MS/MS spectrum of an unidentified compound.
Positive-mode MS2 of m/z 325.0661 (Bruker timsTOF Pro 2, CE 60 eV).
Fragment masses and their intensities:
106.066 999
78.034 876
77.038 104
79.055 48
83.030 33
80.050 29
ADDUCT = [M+H]+
NEUTRAL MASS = 324.0580
PRECURSOR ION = C14H14FN2O4S+
FRAGMENTS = 106.066 C7H8N+; 79.055 C6H7+; 78.034 C5H4N+; 77.038 C6H5+
FORMULA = C14H13FN2O4S
RDBE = 9
GROUPS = carboxylic acid, sulfonamide, benzene ring, pyridine, aryl fluoride
SMILES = CC(NS(=O)(=O)c1ccc(F)c(C(=O)O)c1)c1ccccn1
NAME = 2-fluoro-5-{[1-(pyridin-2-yl)ethyl]sulfamoyl}benzoic acid
